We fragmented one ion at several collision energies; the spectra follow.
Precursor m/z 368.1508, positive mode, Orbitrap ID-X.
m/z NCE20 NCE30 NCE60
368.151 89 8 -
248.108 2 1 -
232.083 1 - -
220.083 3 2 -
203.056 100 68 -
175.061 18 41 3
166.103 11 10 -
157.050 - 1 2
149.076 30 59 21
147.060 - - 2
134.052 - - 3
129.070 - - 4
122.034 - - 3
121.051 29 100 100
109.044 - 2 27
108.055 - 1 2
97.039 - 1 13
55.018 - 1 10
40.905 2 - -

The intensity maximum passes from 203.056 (C9H7N4O2+) at low energy to 121.051 (C5H5N4+) at high energy.
Precursor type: [M+H]+
Top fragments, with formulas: 203.056 C9H7N4O2+; 175.061 C8H7N4O+; 166.103 C10H13FN+; 149.076 C10H10F+; 121.051 C5H5N4+; 109.044 C7H6F+; 97.039 C4H5N2O+
State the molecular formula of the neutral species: C19H18FN5O2
Enter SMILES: O=C(CCc1nc(-c2ncccn2)no1)N1CCCC1c1cccc(F)c1
Proper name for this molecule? 1-[2-(3-fluorophenyl)pyrrolidin-1-yl]-3-[3-(pyrimidin-2-yl)-1,2,4-oxadiazol-5-yl]propan-1-one
